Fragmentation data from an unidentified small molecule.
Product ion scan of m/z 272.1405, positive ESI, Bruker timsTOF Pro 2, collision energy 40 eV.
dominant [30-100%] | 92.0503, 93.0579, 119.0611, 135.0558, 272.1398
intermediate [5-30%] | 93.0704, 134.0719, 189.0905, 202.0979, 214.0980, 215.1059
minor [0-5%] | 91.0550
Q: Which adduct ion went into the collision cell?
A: [M+H]+
Q: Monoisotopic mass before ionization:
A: 271.1321
Q: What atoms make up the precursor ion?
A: C15H18N3O2+
Q: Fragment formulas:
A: 135.0558 C7H7N2O+, 134.0719 C7H8N3+, 119.0611 C7H7N2+, 93.0579 C6H7N+, 92.0503 C6H6N+
Q: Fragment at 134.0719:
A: C7H8N3+
Q: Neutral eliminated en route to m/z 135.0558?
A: C8H11NO
Q: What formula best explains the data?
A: C15H17N3O2
Q: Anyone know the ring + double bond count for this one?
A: 9
Q: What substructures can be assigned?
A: pyridine
Q: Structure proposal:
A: CC1(c2nc(Cc3cccnc3)no2)CC2CCC1O2
